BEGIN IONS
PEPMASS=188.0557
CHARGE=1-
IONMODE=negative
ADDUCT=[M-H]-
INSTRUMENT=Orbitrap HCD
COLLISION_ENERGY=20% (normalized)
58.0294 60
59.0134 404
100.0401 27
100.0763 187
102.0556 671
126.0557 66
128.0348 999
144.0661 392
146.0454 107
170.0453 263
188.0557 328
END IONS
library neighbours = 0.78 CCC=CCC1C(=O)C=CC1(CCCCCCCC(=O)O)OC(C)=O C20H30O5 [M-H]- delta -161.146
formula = C7H11NO5
fragments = 128.0348 C5H6NO3-; 102.0556 C4H8NO2-; 59.0134 C2H3O2-
neutral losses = C2H4O2 (acetic acid) to 128.0348, C5H7NO3 (pyroglutamic acid) to 59.0134
diagnostic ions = 59.0134 = acetate or sugar cross-ring ion
rdbe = 3
np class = Amino acids and Peptides > Small peptides > Dipeptides
smiles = CC(=O)NC(CCC(=O)O)C(=O)O
name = N-Acetyl-L-glutamic acid
